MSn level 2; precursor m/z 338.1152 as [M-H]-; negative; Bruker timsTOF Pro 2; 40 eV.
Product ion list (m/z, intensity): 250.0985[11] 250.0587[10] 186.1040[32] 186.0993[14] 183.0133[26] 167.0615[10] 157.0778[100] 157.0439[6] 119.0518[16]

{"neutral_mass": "339.1219", "formula": "C18H17N3O4", "fragments": "250.0985 C15H12N3O-; 186.1040 C11H12N3-; 157.0778 C10H9N2-", "smiles": "COC(=O)c1coc(C(=O)N2CCCC2c2nc3ccccc3[nH]2)c1"}
